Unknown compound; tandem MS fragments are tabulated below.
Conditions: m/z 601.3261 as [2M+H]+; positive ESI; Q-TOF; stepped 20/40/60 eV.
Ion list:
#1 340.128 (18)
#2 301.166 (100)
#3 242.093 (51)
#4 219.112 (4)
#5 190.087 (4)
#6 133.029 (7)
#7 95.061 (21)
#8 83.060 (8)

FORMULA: C16H20N4O2
SMILES: CCCNC(=O)c1cccc(C(=O)NCc2cnn(C)c2)c1
